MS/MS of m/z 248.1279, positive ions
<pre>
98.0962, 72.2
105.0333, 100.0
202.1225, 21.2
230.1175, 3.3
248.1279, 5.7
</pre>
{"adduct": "[M+H]+", "formula": "C14H17NO3", "smiles": "CC1(C(=O)O)CCCCN1C(=O)c1ccccc1", "instrument": "Orbitrap ID-X", "collision_energy": "NCE 20"}
